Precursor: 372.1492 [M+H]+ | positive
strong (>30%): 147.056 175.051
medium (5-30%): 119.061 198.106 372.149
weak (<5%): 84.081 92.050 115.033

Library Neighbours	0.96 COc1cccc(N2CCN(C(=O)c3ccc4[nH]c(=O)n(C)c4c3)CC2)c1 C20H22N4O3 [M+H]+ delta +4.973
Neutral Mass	371.1416
Formula	C18H21N5O2S
Precursor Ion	C18H22N5O2S+
Smiles	Cc1csc(NC2CCN(C(=O)c3ccc4[nH]c(=O)n(C)c4c3)CC2)n1
Instrument	Bruker timsTOF Pro 2
Collision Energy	stepped 20/40/60 eV
Ccs	192.2
